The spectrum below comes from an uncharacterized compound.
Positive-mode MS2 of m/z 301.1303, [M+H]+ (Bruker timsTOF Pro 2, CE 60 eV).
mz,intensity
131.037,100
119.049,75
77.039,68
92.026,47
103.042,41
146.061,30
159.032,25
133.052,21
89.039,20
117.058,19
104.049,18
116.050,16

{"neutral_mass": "300.1222", "precursor_ion": "C15H17N4O3+", "fragments": "159.032 C7H3N4O+, 133.052 C6H5N4+, 131.037 C6H3N4+, 89.039 C7H5+, 77.039 C6H5+", "diagnostic_ions": "77.039 = phenyl", "formula": "C15H16N4O3", "rdbe": "10", "groups": "amide, methoxy, benzene ring, morpholine", "smiles": "COc1cccc(-n2cc(C(=O)N3C4COCC3C4)nn2)c1"}
